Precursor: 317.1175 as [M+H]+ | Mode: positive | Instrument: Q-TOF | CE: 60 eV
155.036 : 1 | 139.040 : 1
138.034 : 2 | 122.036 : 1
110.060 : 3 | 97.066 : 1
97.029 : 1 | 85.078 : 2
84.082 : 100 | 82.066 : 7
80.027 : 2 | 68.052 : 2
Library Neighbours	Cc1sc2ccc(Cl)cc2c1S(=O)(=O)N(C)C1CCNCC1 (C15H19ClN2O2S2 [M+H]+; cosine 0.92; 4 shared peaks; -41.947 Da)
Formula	C13H20N2O5S
Fragments	84.082 C5H10N+, 82.066 C5H8N+
Diagnostic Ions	84.082 = tetrahydropyridinium (piperidine type)
Smiles	O=S(=O)(NC1CCNCC1)c1c(C)oc(C)c1C(=O)OC
